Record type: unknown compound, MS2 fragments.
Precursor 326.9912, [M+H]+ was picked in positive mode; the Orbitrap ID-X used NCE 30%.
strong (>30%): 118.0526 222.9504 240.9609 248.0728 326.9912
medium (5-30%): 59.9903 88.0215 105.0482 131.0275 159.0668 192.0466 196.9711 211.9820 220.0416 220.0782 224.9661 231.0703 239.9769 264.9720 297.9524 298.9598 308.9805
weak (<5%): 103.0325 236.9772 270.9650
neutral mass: 325.9837
neutral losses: H2O (water) to 308.9805, Br (a bromine radical) to 248.0728
formula: C11H11BrN4OS
groups: aniline nitrogen; thioether; benzene ring; aryl bromide
smiles: CCSc1nc(=O)c(-c2cc(Br)ccc2N)n[nH]1
